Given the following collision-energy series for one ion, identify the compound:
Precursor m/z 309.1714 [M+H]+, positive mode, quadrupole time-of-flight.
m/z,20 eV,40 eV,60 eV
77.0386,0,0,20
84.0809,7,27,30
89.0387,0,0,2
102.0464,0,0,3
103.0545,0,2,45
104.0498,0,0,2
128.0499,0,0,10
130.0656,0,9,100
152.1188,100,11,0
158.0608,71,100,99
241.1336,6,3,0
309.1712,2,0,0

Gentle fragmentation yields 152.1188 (C8H14N3+) as the main ion, while stronger fragmentation makes 130.0656 (C9H8N+) the main ion.
Q: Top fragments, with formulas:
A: 158.0608 C10H8NO+; 152.1188 C8H14N3+; 130.0656 C9H8N+; 128.0499 C9H6N+; 84.0809 C5H10N+; 77.0386 C6H5+
Q: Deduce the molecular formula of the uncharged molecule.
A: C18H20N4O
Q: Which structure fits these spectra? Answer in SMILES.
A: Cc1[nH]c2ccccc2c1C(=O)N1CCCC1Cn1cccn1
